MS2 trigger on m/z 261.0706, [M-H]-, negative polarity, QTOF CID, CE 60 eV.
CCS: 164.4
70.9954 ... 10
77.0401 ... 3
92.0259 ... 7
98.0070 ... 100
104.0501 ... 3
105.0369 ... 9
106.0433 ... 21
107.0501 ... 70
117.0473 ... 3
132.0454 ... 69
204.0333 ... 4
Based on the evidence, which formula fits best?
C13H14N2O2S
Key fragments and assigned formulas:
132.0454 C8H6NO-; 107.0501 C7H7O-; 106.0433 C7H6O-; 98.0070 C4H4NS-; 92.0259 C6H4O-
Rings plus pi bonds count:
8
Substructures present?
amide; phenol; benzene ring; thiazole
Deduced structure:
Cc1ccc(O)c(C(=O)NCc2nc(C)cs2)c1
